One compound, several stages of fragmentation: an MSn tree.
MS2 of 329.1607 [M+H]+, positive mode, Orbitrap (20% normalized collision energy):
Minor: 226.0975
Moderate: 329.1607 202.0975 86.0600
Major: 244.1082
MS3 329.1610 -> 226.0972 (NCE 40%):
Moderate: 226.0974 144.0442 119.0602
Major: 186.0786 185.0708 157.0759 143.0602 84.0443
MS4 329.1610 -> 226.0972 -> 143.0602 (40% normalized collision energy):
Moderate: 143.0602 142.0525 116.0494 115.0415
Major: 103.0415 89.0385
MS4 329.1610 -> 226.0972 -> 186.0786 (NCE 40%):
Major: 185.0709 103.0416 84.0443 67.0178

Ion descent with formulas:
C17H21N4O3+ -(C4H9NO2)-> C13H12N3O+ -(C4H5NO)-> C9H7N2+
C17H21N4O3+ -(C4H9NO2)-> C13H12N3O+ -(C2H2N)-> C11H10N2O+
- Anyone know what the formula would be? C17H20N4O3
- Tentative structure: c1(C)cc(=O)nc(-c2ccc(NC(=O)CC3COCCN3)cc2)[nH]1
- Compound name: N-[4-(4-methyl-6-oxo-1,6-dihydropyrimidin-2-yl)phenyl]-2-(morpholin-3-yl)acetamide
